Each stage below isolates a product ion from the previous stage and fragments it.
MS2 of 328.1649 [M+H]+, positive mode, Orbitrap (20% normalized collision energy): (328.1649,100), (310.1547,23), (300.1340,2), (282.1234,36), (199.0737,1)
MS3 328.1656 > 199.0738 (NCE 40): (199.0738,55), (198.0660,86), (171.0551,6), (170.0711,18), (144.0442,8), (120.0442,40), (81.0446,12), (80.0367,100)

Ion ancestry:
C18H22N3O3+ -(C7H13O2)-> C11H9N3O+
- Molecular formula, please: C18H21N3O3
- Proposed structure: CCOc1ccccc1NC(=O)c1cc(C2CCOCC2)ncn1
